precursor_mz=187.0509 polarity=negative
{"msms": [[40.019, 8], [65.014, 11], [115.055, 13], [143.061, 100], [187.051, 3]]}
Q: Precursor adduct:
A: [M-H]-
Q: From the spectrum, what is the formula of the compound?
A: C10H8N2O2
Q: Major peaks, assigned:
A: 143.061 C9H7N2-, 65.014 C3HN2-
Q: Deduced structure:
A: O=C(O)c1cc(-c2ccccc2)n[nH]1
Q: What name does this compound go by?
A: 3-phenyl-1H-pyrazole-5-carboxylic acid
Q: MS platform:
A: Orbitrap ID-X, MSn scans merged into one pseudo-MS2
Q: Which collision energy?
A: NCE 15/20/40/60 merged
